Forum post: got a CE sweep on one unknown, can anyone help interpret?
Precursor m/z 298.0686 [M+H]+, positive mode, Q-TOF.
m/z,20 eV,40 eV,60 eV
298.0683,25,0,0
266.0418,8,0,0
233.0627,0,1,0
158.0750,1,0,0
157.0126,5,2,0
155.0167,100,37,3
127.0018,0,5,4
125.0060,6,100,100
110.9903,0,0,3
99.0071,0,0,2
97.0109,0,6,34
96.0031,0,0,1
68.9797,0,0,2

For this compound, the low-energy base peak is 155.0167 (C7H7O2S+) and the high-energy base peak is 125.0060 (C6H5OS+).
Which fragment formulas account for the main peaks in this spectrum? 155.0167 C7H7O2S+, 125.0060 C6H5OS+, 97.0109 C5H5S+. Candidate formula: C12H15N3O2S2. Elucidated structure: CCc1nnc(SCc2ccsc2C(=O)OC)n1C. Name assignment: methyl 3-{[(5-ethyl-4-methyl-4H-1,2,4-triazol-3-yl)sulfanyl]methyl}thiophene-2-carboxylate.
